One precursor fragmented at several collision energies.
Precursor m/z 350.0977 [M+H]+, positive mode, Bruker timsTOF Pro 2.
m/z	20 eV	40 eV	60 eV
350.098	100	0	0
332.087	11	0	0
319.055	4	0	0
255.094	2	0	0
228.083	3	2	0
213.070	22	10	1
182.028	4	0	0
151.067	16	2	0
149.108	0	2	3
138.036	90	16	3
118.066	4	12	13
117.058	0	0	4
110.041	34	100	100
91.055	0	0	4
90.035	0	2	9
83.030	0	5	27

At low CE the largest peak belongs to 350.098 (C16H17FN3O3S+); by high CE, 110.041 (C6H5FN+) is largest.
Q: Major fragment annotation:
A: 332.087 C16H15FN3O2S+; 151.067 C8H8FN2+; 138.036 C7H5FNO+; 110.041 C6H5FN+
Q: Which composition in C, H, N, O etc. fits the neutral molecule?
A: C16H16FN3O3S
Q: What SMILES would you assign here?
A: CNS(=O)(=O)c1ccc2c(c1)N(C(=O)Cc1ncccc1F)CC2
